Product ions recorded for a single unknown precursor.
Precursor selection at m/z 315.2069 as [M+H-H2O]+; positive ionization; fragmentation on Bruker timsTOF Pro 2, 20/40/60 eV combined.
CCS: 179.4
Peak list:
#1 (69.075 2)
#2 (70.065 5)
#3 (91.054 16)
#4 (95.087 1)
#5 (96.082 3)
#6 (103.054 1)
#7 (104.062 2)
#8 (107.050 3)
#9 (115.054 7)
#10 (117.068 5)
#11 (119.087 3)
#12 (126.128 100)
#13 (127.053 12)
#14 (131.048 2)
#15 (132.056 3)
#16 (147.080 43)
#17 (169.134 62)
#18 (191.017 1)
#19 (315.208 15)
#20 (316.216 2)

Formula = C19H28N2O3
Smiles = COc1cccc2c1CCC2NC(=O)N1CC(C)(C)OC(C)(C)C1
